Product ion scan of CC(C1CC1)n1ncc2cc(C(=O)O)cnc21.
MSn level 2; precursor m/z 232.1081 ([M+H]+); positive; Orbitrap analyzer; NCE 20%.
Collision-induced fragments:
69.0697;0.06 C5H9+, 164.0453;1.00 C7H6N3O2+, 176.0454;0.06 C8H6N3O2+, 190.0610;0.04 C9H8N3O2+, 232.1078;0.36 C12H14N3O2+
